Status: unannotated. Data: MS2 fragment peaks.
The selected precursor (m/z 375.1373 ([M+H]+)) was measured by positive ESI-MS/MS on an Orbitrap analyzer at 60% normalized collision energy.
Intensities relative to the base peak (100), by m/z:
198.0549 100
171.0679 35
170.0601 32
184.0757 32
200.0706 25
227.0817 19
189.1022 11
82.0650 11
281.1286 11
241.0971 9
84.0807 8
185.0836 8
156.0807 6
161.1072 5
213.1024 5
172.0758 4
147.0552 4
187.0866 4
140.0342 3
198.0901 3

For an [M+H]+ ion, the uncharged species has mass 375.1373 - 1.0073 = 374.1300 Da.
Elemental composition C19H22N2O4S (0.0 ppm, RDBE 10), picked from 61 formulas within 5 ppm.
Interpreting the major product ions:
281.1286 C17H17N2O2+, loss of C2H6O2S
241.0971 C14H13N2O2+, loss of C5H10O2S
227.0817 C13H11N2O2+, loss of C6H12O2S
200.0706 C12H10NO2+, loss of C7H13NO2S
198.0549 C12H8NO2+, loss of C7H15NO2S
189.1022 C11H13N2O+, loss of C8H10O3S
170.0601 C11H8NO+, loss of C8H15NO3S
84.0807 C5H10N+, loss of C14H13NO4S; tetrahydropyridinium (piperidine type)
82.0650 C5H8N+, loss of C14H15NO4S
Annotated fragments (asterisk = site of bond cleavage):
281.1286 *C1CCN(C(=O)c2cnccc2Oc2ccccc2)CC1
200.0706 *C(=O)c1cnccc1Oc1ccccc1
198.0549 *C(=O)c1cnccc1Oc1ccccc1
189.1022 *c1ccncc1C(=O)N1CCC(*)CC1
Candidate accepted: CCS(=O)(=O)C1CCN(C(=O)c2cnccc2Oc2ccccc2)CC1, C19H22N2O4S.
